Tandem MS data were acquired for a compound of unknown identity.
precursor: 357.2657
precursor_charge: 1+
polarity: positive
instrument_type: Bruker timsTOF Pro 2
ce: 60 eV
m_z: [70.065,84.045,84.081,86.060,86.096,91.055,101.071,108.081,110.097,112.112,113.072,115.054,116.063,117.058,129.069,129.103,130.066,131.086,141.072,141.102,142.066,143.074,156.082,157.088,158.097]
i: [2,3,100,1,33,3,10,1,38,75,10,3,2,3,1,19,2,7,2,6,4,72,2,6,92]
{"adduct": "[M+H]+", "formula": "C21H32N4O", "smiles": "CCN(CCCN1CCCC1)C(=O)NCCc1c[nH]c2cc(C)ccc12"}
